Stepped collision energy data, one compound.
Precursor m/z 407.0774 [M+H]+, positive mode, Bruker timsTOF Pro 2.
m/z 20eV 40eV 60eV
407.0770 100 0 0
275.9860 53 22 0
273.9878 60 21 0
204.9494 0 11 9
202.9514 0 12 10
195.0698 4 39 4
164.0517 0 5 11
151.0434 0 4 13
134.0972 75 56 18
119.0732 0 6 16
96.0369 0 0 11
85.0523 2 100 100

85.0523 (C4H7NO+) becomes the base peak at high energy, while 407.0770 (C19H21BrFN2O2+) holds that role at low energy.
{"fragments": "273.9878 C10H10BrFNO2+, 202.9514 C7H5BrFO+, 195.0698 C10H10FNO2+, 164.0517 C9H7FNO+, 151.0434 C8H6FNO+, 119.0732 C8H9N+, 96.0369 C6H5F+, 85.0523 C4H7NO+", "formula": "C19H20BrFN2O2", "smiles": "CN1CCN(C(=O)COc2ccc(F)cc2Br)C(c2ccccc2)C1"}
